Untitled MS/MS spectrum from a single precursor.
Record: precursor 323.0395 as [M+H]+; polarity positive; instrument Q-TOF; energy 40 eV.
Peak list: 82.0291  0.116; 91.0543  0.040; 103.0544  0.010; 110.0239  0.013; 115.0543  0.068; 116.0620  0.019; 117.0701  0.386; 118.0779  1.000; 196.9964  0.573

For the [M+H]+ case the neutral comes to 323.0395 - 1.0073 = 322.0322 Da.
Allowing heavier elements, C14H15BrN2O2 fits at +1.7 ppm (RDBE 8).
Fragment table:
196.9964 C9H10Br+, loss of C5H6N2O2
118.0779 C9H10+, loss of C5H6BrN2O2
117.0701 C9H9+, loss of C5H7BrN2O2
115.0543 C9H7+, loss of C5H9BrN2O2
91.0543 C7H7+, loss of C7H9BrN2O2; benzyl/tropylium
82.0291 C4H4NO+, loss of C10H12BrNO
Substructure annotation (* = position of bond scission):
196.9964 *CCc1cccc(Br)c1C
118.0779 *CCc1cccc(*)c1C
117.0701 *CCc1cccc(*)c1C
115.0543 *CCc1cccc(*)c1C
All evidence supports C14H15BrN2O2 with the connectivity c1ccc(CCNC(=O)Cc2ccon2)c(C)c1Br.
